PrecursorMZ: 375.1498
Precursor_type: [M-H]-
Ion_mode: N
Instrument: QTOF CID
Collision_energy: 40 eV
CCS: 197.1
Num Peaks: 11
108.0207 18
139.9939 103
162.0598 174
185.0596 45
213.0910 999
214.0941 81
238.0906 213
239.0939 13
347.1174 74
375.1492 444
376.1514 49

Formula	C18H24N4O3S
Fragments	347.1174 C16H19N4O3S-; 238.0906 C12H16NO2S-; 162.0598 C6H12NO2S-
Smiles	CCn1nccc1NC(=O)c1ccc(S(=O)(=O)N2CCCCCC2)cc1
